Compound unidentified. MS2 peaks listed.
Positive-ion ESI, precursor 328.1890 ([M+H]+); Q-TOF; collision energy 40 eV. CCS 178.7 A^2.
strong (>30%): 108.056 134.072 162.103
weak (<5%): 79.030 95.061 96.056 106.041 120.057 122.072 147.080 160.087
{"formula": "C16H21N7O", "smiles": "CNc1nc(C)cc(C(=O)NC2CCCN(c3ncccn3)C2)n1"}
